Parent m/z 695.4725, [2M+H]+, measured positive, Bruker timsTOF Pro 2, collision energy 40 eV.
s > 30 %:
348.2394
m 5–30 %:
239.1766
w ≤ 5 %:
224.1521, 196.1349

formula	C18H29N5O2
groups	amide
smiles	CC(NC(=O)CC1CCCCC1)C(=O)NCCn1cnnc1C1CC1
